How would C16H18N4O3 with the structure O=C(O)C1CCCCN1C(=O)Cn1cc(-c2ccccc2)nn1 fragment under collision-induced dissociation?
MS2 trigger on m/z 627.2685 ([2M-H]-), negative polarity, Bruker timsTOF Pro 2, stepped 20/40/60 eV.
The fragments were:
strong (>30%): 313.131
medium (5-30%): 241.135 144.057
weak (<5%): 295.121 213.140 157.053 128.072 128.051 115.043
